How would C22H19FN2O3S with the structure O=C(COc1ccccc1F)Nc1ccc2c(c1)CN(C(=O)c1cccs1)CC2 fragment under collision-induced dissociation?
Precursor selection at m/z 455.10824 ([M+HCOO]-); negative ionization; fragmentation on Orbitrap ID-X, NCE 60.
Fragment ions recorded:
strong (>30%): 111.02454
medium (5-30%): 82.99548 194.09659 333.10577 351.09631
weak (<5%): 44.99766 192.08099 212.08728 221.10712 249.10225 258.05826
